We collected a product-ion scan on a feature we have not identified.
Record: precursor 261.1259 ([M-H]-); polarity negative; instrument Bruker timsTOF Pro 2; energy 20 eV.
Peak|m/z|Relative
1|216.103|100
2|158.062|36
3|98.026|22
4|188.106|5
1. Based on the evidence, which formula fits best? C14H18N2O3
2. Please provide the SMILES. Cc1cccc(C)c1C(=O)N1CCC(O)(C(N)=O)C1
